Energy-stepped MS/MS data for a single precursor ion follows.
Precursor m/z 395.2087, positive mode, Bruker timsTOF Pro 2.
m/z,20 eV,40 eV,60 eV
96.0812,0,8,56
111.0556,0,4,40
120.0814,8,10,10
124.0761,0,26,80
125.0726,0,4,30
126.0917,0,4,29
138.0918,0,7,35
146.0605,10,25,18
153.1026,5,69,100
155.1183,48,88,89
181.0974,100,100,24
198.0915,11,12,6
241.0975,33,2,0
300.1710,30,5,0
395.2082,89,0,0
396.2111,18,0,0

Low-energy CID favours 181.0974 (C9H13N2O2+), whereas high-energy CID favours 153.1026 (C8H13N2O+).
Question: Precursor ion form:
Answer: [M+H]+
Question: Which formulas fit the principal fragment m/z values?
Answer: 300.1710 C17H22N3O2+, 241.0975 C14H13N2O2+, 198.0915 C13H12NO+, 181.0974 C9H13N2O2+, 155.1183 C8H15N2O+, 153.1026 C8H13N2O+, 146.0605 C9H8NO+, 138.0918 C8H12NO+
Question: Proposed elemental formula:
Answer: C22H26N4O3
Question: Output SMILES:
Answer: CN1CC2C(CCCN2C(=O)NCc2ccc(Cn3ccccc3=O)cc2)C1=O
